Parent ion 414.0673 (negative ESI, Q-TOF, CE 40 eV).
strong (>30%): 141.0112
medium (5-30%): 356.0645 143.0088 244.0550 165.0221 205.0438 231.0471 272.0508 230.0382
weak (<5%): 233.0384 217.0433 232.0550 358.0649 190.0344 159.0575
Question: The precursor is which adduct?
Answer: [M-H]-
Question: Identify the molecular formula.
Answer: C20H18ClN3O3S
Question: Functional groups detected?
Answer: amide, benzene ring, thiazole, aryl chloride
Question: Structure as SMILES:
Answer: CC(=O)Nc1ccc(-c2csc(NC(=O)COc3cc(C)ccc3Cl)n2)cc1
Question: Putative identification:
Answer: 2-(2-chloro-5-methylphenoxy)-N-[4-(4-acetamidophenyl)-1,3-thiazol-2-yl]acetamide
